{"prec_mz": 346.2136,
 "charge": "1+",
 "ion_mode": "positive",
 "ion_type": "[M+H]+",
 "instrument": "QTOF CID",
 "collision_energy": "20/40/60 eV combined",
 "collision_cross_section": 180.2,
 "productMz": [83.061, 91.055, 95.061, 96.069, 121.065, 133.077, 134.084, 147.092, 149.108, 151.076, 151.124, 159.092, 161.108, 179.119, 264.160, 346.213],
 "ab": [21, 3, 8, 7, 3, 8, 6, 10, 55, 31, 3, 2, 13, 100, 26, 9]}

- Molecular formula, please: C19H27N3O3
- Structural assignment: COc1cc(CNC(c2nccn2C)C2CCOCC2)cc(OC)c1
